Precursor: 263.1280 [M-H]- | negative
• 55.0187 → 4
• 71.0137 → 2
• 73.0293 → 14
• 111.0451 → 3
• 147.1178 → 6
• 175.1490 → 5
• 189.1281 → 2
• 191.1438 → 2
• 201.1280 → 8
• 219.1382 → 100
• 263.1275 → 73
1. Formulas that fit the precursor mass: C10H21ClN4O2 (-0.1 ppm), C9H21N4O3P (+0.6 ppm), C16H21FS (+1.8 ppm), C13H22F2OS (-2.5 ppm), C15H20O4 (-3.3 ppm); 6 CHNOPSFCl formulas within 5 ppm
2. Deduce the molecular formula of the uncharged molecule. C15H20O4
3. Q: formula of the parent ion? C15H19O4-
4. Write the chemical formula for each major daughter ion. 219.1382 C14H19O2-, 201.1280 C14H17O-, 73.0293 C3H5O2-
5. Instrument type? Orbitrap ID-X, MSn scans merged into one pseudo-MS2
6. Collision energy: stepped or merged NCE 20/30/40/60
